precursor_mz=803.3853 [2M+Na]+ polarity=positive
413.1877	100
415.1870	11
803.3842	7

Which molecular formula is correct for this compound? C21H30N2O3S. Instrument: Bruker timsTOF Pro 2. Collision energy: 20/40/60 eV combined. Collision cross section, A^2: 280.7.
